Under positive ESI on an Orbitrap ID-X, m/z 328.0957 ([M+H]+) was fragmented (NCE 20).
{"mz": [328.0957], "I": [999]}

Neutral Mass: 327.0887
Formula: C16H14ClN5O
Rdbe: 12
Smiles: c1cc(C(=O)Nc2cnc(-c3cccc(Cl)c3)nc2)nn1CC
